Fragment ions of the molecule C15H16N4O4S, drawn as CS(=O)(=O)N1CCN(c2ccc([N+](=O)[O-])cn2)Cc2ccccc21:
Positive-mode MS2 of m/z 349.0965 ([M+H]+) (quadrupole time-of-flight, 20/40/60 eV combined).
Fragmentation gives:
intense (>30%): m/z 130.0661; 131.0737; 349.0970
moderate (5-30%): m/z 118.0579; 164.0464; 270.1117
faint (<5%): m/z 117.0579; 120.0687; 120.0814; 166.0627; 208.0933; 209.0953; 223.1115; 224.1184; 255.0880; 269.1039
